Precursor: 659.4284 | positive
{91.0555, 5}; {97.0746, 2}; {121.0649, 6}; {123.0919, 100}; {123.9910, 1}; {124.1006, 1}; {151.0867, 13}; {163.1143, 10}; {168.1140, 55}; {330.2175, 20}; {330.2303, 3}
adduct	[2M+H]+
formula	C19H27N3O2
diagnostic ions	91.0555 = benzyl/tropylium
groups	amide; methoxy; benzene ring; pyrazole
smiles	COc1cccc(CC(C)(C)NC(=O)C(C)c2c(C)n[nH]c2C)c1
instrument	Bruker timsTOF Pro 2
collision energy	60 eV
ccs	259.1
